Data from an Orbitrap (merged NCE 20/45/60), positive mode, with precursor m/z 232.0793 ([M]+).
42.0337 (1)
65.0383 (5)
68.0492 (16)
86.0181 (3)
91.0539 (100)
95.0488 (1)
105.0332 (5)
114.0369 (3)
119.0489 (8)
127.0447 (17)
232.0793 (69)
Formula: C13H14NOS+
Fragments: 127.0447 C6H9NS+, 119.0489 C8H7O+, 105.0332 C7H5O+, 91.0539 C7H7+
Class: Carbonyl compounds
Name: Alagebrium
Smiles: Cc1sc[n+](CC(=O)c2ccccc2)c1C
